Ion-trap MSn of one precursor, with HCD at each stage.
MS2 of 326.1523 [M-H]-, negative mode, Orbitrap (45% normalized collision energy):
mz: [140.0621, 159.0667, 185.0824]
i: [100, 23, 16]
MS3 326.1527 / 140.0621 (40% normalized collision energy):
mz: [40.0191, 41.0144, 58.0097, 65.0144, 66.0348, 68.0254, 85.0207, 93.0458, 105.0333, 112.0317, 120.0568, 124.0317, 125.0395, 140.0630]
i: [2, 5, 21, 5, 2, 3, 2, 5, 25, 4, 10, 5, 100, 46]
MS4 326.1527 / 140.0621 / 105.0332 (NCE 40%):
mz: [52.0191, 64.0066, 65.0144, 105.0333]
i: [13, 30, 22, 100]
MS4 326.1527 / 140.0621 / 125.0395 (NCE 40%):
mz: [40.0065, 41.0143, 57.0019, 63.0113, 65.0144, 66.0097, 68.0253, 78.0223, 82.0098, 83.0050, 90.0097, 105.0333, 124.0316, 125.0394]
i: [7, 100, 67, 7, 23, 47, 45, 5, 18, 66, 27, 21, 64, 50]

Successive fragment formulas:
C16H17FN7-, minus C10H10N4 gives C6H7FN3-, minus CH4F gives C5H3N3-
C16H17FN7-, minus C10H10N4 gives C6H7FN3-, minus CH3 gives C5H4FN3-
FORMULA	C16H18FN7
SMILES	CCc1ncnc(N2CCN(c3ncnc4cc[nH]c34)CC2)c1F
